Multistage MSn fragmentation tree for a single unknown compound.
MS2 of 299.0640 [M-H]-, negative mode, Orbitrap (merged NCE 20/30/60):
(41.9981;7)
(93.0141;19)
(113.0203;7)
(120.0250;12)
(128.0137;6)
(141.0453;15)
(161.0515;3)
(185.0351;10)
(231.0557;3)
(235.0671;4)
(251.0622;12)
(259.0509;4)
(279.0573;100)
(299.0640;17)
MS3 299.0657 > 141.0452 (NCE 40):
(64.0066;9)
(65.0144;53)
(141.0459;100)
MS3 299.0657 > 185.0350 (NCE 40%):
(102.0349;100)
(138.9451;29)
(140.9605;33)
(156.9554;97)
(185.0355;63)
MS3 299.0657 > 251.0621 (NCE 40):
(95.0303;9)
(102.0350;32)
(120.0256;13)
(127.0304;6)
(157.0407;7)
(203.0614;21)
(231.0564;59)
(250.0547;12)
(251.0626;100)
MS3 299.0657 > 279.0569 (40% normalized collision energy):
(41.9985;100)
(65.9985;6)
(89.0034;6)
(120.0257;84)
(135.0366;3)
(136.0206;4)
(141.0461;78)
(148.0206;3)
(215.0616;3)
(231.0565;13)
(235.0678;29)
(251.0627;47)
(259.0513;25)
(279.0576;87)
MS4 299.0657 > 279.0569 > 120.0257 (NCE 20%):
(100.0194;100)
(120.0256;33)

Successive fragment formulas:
C16H9F2N2O2- -(C7H4F2O2)-> C9H5N2-
C16H9F2N2O2- -(C6H4F2)-> C10H5N2O2-
C16H9F2N2O2- -(CHFO)-> C15H8FN2O-
C16H9F2N2O2- -(FH)-> C16H8FN2O2- -(C9H5NO2)-> C7H3FN-
1. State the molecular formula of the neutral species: C16H10F2N2O2
2. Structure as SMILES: O=C(Nc1nc(-c2ccccc2)co1)c1ccc(F)cc1F
